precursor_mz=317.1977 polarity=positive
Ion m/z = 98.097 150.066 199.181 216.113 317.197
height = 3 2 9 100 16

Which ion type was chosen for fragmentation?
[M+H]+
Formula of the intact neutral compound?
C17H24N4O2
Main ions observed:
216.113 C12H14N3O+, 199.181 C11H23N2O+
Sum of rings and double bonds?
8
Can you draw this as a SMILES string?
N1(C2CCCC2N(C)C(=O)c2ccc(C#N)[nH]2)CCC(OC)C1
Instrument:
Bruker timsTOF Pro 2
CE:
20 eV
Collision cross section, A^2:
179.3
